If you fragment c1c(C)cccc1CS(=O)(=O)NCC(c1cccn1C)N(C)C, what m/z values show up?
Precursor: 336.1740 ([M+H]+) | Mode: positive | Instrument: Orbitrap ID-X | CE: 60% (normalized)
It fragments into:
- STRONG (> 30 %): 105.070 / 122.084
- MEDIUM (5–30 %): 80.049 / 94.065 / 121.076
- WEAK (≤ 5 %): 79.054 / 106.065 / 198.128
